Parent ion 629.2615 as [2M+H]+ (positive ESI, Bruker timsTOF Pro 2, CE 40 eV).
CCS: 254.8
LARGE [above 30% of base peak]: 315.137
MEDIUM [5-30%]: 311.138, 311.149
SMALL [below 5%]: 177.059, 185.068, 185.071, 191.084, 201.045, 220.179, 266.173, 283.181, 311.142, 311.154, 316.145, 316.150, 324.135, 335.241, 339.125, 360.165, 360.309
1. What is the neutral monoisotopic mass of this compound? 314.1267
2. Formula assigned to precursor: C34H37N4O8+
3. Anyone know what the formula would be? C17H18N2O4
4. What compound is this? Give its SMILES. COc1ccc(C=Cc2ncc(C(=O)O)c(C(C)C)n2)cc1O
